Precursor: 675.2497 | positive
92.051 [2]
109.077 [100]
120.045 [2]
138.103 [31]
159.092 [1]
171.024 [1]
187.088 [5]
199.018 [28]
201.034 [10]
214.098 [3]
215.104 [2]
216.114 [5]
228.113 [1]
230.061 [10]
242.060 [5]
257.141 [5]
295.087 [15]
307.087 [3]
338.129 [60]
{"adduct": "[2M+H]+", "formula": "C14H19N5O3S", "fragments": "257.141 C14H17N4O+, 138.103 C7H12N3+, 109.077 C6H9N2+", "smiles": "Cc1ncc(S(N)(=O)=O)cc1C(=O)N(C)Cc1cnn(C)c1C", "instrument": "Bruker timsTOF Pro 2", "collision_energy": "60 eV", "ccs": "230.5"}
